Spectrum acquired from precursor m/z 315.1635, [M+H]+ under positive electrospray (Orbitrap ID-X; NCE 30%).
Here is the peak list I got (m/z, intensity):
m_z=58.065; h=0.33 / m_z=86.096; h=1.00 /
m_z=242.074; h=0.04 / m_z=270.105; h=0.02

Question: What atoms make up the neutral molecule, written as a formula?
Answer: C19H23ClN2
Question: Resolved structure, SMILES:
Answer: CN(C)CCCN1c2ccccc2CCc2ccc(Cl)cc21
Question: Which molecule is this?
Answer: clomipramine
